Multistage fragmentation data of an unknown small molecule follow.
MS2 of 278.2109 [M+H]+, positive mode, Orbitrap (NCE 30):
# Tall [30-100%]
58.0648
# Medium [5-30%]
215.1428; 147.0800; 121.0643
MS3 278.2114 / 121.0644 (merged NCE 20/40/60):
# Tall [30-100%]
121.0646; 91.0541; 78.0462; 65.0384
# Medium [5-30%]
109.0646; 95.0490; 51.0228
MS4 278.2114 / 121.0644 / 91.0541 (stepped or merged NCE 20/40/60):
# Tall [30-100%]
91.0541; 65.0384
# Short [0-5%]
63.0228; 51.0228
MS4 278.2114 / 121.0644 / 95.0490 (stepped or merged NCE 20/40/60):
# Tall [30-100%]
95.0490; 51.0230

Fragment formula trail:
C17H28NO2+, minus C9H19NO gives C8H9O+, minus CH2O gives C7H7+
C17H28NO2+, minus C9H19NO gives C8H9O+, minus C2H2 gives C6H7O+
{"formula": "C17H27NO2", "smiles": "CN(C)CC(c1ccc(OC)cc1)C1(O)CCCCC1", "name": "venlafaxine"}
